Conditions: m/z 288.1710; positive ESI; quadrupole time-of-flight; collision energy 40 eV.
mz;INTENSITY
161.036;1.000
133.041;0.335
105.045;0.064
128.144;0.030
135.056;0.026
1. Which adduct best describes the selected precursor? [M+H]+
2. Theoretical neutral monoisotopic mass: 287.1634
3. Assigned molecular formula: C16H21N3O2
4. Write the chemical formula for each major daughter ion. 161.036 C8H5N2O2+; 133.041 C7H5N2O+; 105.045 C6H5N2+
5. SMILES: c1cc(C(=O)N2CC(CC)CCC2C)cc2[nH]c(=O)[nH]c12
